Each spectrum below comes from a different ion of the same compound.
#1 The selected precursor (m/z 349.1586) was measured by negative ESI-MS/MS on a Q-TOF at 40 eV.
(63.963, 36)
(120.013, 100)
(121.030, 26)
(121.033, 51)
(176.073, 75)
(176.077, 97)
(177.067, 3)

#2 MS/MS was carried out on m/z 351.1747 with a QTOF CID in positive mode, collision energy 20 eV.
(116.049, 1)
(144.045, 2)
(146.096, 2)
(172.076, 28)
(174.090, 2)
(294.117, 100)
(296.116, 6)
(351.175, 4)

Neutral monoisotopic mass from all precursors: 350.1659 from 349.1586 as [M-H]-, 350.1674 from 351.1747 as [M+H]+.
FORMULA	C18H26N2O3S
FRAGMENTS	from the [M+H]+ precursor, 294.117 C15H20NO3S+; 172.076 C11H10NO+
SMILES	C(CCC)S(=O)(=O)N(Cc1ccc(C(=O)NC2CC2)cc1)C1CC1
